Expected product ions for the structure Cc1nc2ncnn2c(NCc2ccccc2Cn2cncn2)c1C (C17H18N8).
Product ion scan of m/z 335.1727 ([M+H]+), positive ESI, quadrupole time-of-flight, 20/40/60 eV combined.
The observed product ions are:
ms2:
  - [172.088, 100.0]
  - [335.173, 59.8]
  - [170.072, 41.3]
  - [266.141, 27.8]
  - [116.053, 10.6]
  - [128.051, 8.1]
  - [118.066, 5.2]
  - [115.055, 4.1]
  - [103.055, 4.0]
  - [91.055, 3.3]
  - [117.062, 3.1]
  - [105.071, 3.0]
  - [109.052, 2.2]
  - [167.074, 2.2]
